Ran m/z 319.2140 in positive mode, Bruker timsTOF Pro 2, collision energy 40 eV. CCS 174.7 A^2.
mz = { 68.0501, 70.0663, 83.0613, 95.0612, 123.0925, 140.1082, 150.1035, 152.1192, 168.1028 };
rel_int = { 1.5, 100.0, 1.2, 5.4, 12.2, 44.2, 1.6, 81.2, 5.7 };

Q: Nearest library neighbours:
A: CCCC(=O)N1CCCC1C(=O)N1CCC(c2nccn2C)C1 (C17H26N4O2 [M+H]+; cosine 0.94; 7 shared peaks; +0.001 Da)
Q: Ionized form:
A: [M+H]+
Q: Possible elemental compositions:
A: C10H26N10S (+1.5 ppm), C17H26N4O2 (+3.6 ppm), C17H34OS2 (+5.1 ppm), C10H23FN10O (+8.5 ppm); 14 CHNOPSFCl formulas within 10 ppm
Q: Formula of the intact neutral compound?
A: C17H26N4O2
Q: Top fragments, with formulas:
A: 152.1192 C8H14N3+, 140.1082 C8H14NO+, 70.0663 C4H8N+
Q: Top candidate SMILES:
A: CCCC(=O)N1CCCC1C(=O)N1CCCC(c2ncc[nH]2)C1
